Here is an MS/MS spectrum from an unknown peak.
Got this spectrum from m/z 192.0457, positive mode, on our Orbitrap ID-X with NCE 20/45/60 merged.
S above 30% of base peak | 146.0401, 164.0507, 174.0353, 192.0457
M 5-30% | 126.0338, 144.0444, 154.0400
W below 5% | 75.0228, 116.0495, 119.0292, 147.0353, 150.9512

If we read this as [M+H]+, the neutral should be 192.0457 - 1.0073 = 191.0384 Da.
Exam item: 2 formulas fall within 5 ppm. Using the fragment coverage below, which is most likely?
C10H6FNO2 +0.9 ppm, 85%
C5H9F4NS -4.0 ppm, 0%
Discriminating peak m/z 174.0353: C10H6FNO2 explains as C10H5FNO+; C5H9F4NS has no candidate.
Formula C10H6FNO2 matches the most product ion signal (+0.9 ppm, 8 rings plus double bonds).
Here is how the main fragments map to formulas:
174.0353 C10H5FNO+, loss of water (H2O)
164.0507 C9H7FNO+, loss of carbon monoxide (CO)
146.0401 C9H5FN+, loss of formic acid (or H2O + CO) (CH2O2)
144.0444 C9H6NO+, loss of CHFO
126.0338 C9H4N+, loss of CH3FO2
Final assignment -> 6-Fluoroquinoline-8-carboxylic acid, C10H6FNO2, O=C(O)c1cc(F)cc2cccnc12
